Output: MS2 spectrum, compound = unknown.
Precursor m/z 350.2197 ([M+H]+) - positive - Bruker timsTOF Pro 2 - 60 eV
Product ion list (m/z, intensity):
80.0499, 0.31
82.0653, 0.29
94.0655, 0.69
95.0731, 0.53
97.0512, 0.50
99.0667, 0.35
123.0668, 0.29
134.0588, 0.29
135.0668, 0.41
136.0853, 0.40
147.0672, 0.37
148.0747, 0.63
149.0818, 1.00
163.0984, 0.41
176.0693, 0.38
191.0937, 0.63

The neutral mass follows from [M+H]+ as 350.2197 - 1.0073 = 349.2124 Da.
Within 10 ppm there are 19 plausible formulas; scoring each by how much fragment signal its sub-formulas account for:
C14H28FN5O4 -0.3 ppm, 49%
C17H27N5O3 +3.0 ppm, 76%
C15H24FN9 -4.1 ppm, 73%
C12H25F2N9O -7.4 ppm, 57%
C14H29ClFN7 -9.4 ppm, 57%
m/z 191.0937 -> C9H11N4O+ (from C17H27N5O3); no match within C15H24FN9.
Looks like C17H27N5O3 is the answer: fragments fit, +3.0 ppm, RDBE 7.
Going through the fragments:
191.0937 C9H11N4O+, loss of C8H17NO2
163.0984 C8H11N4+, loss of C9H17NO3
149.0818 C7H9N4+, loss of C10H19NO3
148.0747 C9H10NO+, loss of C8H18N4O2
97.0512 C3H5N4+, loss of C14H23NO3
95.0731 C6H9N+, loss of C11H19N4O3
94.0655 C6H8N+, loss of C11H20N4O3
Interpreted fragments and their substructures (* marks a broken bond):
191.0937 *C(=O)C1=C(C)N(C)c2ncnn2C1C
163.0984 *C1=C(C)N(C)c2ncnn2C1C
97.0512 *N(C)c1ncnn1*
Which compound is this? propan-2-yl 4-({4,5,7-trimethyl-4H,7H-[1,2,4]triazolo[1,5-a]pyrimidin-6-yl}formamido)pentanoate, C17H27N5O3, SMILES CC1=C(C(=O)NC(C)CCC(=O)OC(C)C)C(C)n2ncnc2N1C.
